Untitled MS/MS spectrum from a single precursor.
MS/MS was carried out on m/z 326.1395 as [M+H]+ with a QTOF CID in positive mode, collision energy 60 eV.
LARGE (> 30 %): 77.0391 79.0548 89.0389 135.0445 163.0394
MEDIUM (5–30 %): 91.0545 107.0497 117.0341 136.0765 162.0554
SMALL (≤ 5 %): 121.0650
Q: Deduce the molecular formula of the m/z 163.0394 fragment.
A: C9H7O3+
Q: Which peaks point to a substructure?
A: 121.0650 = methoxybenzyl, 107.0497 = hydroxybenzyl, 91.0545 = benzyl/tropylium, 77.0391 = phenyl
Q: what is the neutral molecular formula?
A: C19H19NO4
Q: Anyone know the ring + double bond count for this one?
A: 11
Q: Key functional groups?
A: carboxylic acid, amide, methoxy, benzene ring
Q: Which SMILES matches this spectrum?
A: c1(C(=O)N2CCCc3ccc(OC)cc32)cccc(CC(=O)O)c1
Q: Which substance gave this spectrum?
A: 2-[3-(7-methoxy-1,2,3,4-tetrahydroquinoline-1-carbonyl)phenyl]acetic acid
